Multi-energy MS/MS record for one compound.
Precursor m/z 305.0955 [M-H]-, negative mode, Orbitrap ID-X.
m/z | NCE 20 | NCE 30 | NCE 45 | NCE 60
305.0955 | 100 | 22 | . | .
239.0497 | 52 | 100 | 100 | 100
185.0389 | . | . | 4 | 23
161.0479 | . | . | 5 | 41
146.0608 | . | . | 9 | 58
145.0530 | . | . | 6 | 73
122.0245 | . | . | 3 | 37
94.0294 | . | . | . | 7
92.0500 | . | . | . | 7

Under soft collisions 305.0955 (C15H17N2O3S-) leads; under hard collisions 239.0497 (C10H11N2O3S-) leads.
Major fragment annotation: 239.0497 C10H11N2O3S-; 185.0389 C7H9N2O2S-; 146.0608 C9H8NO-; 145.0530 C9H7NO-
Molecular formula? C15H18N2O3S
Elucidated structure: CNS(=O)(=O)c1ccc(NC(=O)C2CC3C=CC2C3)cc1
